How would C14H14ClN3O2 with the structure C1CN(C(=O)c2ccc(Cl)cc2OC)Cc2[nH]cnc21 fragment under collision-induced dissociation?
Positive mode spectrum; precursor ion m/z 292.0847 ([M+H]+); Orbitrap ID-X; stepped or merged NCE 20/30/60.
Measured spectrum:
m/z | relative abundance | annotation
53.0384 | 4 | 
80.0492 | 21 | C5H6N+
95.0490 | 4 | 
95.0603 | 4 | C5H7N2+
107.0604 | 23 | C6H7N2+
113.0151 | 3 | C6H6Cl+
125.9866 | 9 | C6H3ClO+
129.0101 | 6 | C6H6ClO+
139.0058 | 4 | 
169.0052 | 100 | C8H6ClO2+
171.9924 | 2 | 
186.0318 | 11 | C8H9ClNO2+
292.0850 | 15 | C14H15ClN3O2+
